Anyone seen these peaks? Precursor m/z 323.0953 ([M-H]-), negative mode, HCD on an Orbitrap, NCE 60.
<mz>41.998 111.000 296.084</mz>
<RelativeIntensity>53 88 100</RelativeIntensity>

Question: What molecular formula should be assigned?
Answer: C19H17ClN2O
Question: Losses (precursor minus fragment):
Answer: CHN (hydrogen cyanide) to 296.084
Question: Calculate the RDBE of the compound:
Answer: 12
Question: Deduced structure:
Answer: N#CC1(c2ccc(NC(=O)c3ccc(Cl)cc3)cc2)CCCC1
